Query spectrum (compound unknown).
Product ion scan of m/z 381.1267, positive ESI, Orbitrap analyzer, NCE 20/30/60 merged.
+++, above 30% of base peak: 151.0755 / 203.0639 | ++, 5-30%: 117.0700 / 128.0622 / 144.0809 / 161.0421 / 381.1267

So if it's [M+H]+, the molecule itself is 381.1267 - 1.0073 = 380.1194 Da.
Searched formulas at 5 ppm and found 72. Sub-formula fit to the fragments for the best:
C21H20N2O3S -0.1 ppm, 100%
C15H19F3N2O6 -0.3 ppm, 100%
C13H16N8O6 +0.4 ppm, 100%
C11H18F2N8O3S +0.9 ppm, 100%
Both C21H20N2O3S and C13H16N8O6 annotate the same product ions, yet the formula is C21H20N2O3S (-0.1 ppm, RDBE 13).
Interpreting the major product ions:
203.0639 C11H11N2S+, loss of C10H10O3
151.0755 C9H11O2+, loss of C12H10N2OS
Structural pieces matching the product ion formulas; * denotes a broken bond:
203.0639 *Nc1nc2c(s1)CCc1ccccc1-2
151.0755 *Cc1ccc(OC)c(OC)c1
Which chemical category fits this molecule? Naphthothiazoles
Structure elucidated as COc1ccc(CC(=O)Nc2nc3c(s2)CCc2ccccc2-3)cc1OC; its formula is C21H20N2O3S.
